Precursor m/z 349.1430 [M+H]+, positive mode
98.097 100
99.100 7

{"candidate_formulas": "C17H21ClN4O2 (+1.2 ppm), C17H29ClOS2 (+2.6 ppm), C13H19F3N6S (+3.8 ppm); 82 CHNOPSFCl formulas within 10 ppm", "formula": "C17H21ClN4O2", "groups": "amide, secondary amine, benzene ring, piperidine, aryl chloride", "smiles": "CC1CCNC(C(=O)NC(C)c2noc(-c3ccc(Cl)cc3)n2)C1", "instrument": "Bruker timsTOF Pro 2", "collision_energy": "40 eV", "ccs": "193.7"}
